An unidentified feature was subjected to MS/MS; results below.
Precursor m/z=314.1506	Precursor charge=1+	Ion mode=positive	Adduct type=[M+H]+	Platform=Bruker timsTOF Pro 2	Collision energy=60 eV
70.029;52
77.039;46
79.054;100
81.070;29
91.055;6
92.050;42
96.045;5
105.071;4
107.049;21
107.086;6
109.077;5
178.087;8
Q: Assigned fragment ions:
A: 178.087 C10H12NO2+; 107.049 C7H7O+; 92.050 C6H6N+; 91.055 C7H7+; 81.070 C6H9+; 79.054 C6H7+; 77.039 C6H5+; 70.029 C3H4NO+
Q: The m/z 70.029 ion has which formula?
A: C3H4NO+
Q: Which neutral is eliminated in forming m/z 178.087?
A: C7H8N2O
Q: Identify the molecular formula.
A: C17H19N3O3
Q: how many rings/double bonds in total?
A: 10
Q: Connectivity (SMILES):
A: CC(C(=O)NCc1ccccn1)N1C(=O)C2CC=CCC2C1=O
